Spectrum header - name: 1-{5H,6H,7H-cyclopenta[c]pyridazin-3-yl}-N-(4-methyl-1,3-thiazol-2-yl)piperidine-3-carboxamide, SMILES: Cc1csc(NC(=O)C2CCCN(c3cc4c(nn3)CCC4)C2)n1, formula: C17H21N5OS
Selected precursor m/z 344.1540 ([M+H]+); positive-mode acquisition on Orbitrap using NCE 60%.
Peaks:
high (30-100%): [230.1288 [C13H16N3O+], 137.0705]
mid (5-30%): [202.1336 [C12H16N3+], 94.0646 [C6H8N+], 67.0538 [C5H7+], 212.1179 [C13H14N3+], 42.0336 [C2H4N+], 53.0383 [C4H5+], 172.0867 [C10H10N3+]]
low (0-5%): [174.1021 [C10H12N3+], 148.0865 [C8H10N3+], 134.0596, 122.0360, 115.0322 [C4H7N2S+]]
